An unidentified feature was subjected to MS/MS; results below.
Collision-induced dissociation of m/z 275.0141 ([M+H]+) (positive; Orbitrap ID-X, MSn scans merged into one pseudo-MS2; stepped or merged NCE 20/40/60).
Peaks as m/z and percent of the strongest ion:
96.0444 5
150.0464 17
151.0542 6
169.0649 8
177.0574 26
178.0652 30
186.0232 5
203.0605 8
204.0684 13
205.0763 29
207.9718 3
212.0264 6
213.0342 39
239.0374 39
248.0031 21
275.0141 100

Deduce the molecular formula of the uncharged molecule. C14H8Cl2N2. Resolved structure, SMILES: N#CC(=Cc1cc(Cl)cc(Cl)c1)c1cccnc1.
